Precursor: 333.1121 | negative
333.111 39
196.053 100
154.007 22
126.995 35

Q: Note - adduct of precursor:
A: [M-H]-
Q: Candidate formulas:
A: C16H19ClN4O2 (-0.8 ppm), C14H15FN6O3 (+1.2 ppm), C12H20FN4O4P (-3.7 ppm), C14H20F2N2O3S (+9.3 ppm); 75 CHNOPSFCl formulas within 10 ppm
Q: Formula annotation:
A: C16H19ClN4O2
Q: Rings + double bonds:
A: 9
Q: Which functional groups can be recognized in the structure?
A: urea, benzene ring, pyrazole, aryl chloride
Q: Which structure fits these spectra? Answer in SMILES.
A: Cn1cc(CNC(=O)NC2CCCOc3cc(Cl)ccc32)cn1
Q: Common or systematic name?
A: 1-(8-chloro-2,3,4,5-tetrahydro-1-benzoxepin-5-yl)-3-[(1-methyl-1H-pyrazol-4-yl)methyl]urea
Q: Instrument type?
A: Bruker timsTOF Pro 2
Q: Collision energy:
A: 20 eV
Q: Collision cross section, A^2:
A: 176.7
